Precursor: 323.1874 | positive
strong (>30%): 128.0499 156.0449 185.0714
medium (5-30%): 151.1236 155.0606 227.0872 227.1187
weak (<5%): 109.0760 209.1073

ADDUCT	[M+H]+
CANDIDATE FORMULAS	C19H22N4O (+2.4 ppm), C9H23FN10S (-3.3 ppm), C11H26N6O3S (+4.4 ppm), C18H26O5 (+6.5 ppm); 25 CHNOPSFCl formulas within 10 ppm
FORMULA	C19H22N4O
FRAGMENTS	185.0714 C11H9N2O+, 156.0449 C10H6NO+, 155.0606 C10H7N2+, 151.1236 C9H15N2+, 128.0499 C9H6N+
SMILES	CC(CNC(=O)c1ccc2ccccc2n1)Cn1nc(C)cc1C
INSTRUMENT	Bruker timsTOF Pro 2
COLLISION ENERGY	40 eV
CCS	180.3
